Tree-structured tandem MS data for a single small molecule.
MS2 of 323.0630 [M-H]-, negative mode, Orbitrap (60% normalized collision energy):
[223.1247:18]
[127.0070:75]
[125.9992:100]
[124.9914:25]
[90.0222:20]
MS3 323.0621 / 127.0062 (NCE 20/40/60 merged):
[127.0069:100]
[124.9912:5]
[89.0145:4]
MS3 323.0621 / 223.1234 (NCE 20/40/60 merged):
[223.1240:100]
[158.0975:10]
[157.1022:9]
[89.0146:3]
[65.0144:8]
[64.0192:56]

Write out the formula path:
C15H16ClN2O2S-, minus C10H12O2S gives C5H4ClN2-
1. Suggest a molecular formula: C15H17ClN2O2S
2. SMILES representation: Cc1cc(C)c(C)c(S(=O)(=O)Nc2ccc(Cl)cn2)c1C
